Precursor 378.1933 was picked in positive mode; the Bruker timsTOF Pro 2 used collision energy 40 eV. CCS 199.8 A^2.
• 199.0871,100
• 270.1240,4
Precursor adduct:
[M+H]+
Molecular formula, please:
C21H23N5O2
2D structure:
Cc1ccnc(NC(=O)CN(C)C(=O)c2c(C)nn(-c3ccccc3)c2C)c1
